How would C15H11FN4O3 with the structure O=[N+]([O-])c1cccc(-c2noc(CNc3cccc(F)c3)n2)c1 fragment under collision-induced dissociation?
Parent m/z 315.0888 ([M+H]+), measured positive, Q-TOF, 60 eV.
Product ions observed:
mz,intensity,formula
73.007,3,C6H+
75.023,9,C6H3+
76.030,8,
77.039,10,C6H5+
77.052,2,
95.030,51,C6H4F+
96.038,42,
97.047,19,C6H6F+
104.052,3,
118.051,11,
118.058,3,
124.056,100,C7H7FN+
